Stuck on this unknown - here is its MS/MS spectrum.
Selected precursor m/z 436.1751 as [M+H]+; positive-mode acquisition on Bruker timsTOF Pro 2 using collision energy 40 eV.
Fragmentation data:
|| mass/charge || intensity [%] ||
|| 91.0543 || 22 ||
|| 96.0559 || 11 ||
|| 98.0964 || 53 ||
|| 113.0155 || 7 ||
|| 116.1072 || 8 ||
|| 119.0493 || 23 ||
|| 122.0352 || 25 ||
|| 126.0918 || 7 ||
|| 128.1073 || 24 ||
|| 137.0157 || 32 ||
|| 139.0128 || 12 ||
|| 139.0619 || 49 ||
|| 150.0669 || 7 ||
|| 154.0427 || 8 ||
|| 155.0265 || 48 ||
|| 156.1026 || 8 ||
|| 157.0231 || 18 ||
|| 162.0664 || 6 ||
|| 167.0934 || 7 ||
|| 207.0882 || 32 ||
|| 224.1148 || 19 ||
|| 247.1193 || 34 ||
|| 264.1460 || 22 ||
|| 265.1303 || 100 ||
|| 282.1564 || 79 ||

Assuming [M+H]+, subtracting the adduct gives 436.1751 - 1.0073 = 435.1678 Da for the neutral.
formula_candidates=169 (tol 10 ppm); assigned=C20H26ClN5O4; error=+1.1 ppm; rdbe=10
What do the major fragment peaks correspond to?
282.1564 C12H20N5O3+, loss of C8H7ClO
265.1303 C12H17N4O3+, loss of C8H10ClNO
247.1193 C12H15N4O2+, loss of C8H12ClNO2
207.0882 C9H11N4O2+, loss of C11H16ClNO2
155.0265 C8H8ClO+, loss of C12H19N5O3
139.0619 C5H7N4O+, loss of C15H20ClNO3
137.0157 C8H6Cl+, loss of C12H21N5O4
122.0352 C5H4N3O+, loss of C15H23ClN2O3
98.0964 C6H12N+, loss of C14H15ClN4O4
Pretty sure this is CC1CN(C(=O)Cn2cc(NC(=O)NC(CO)c3ccc(Cl)cc3)cn2)CC(C)O1 - formula checks out as C20H26ClN5O4.
Isomers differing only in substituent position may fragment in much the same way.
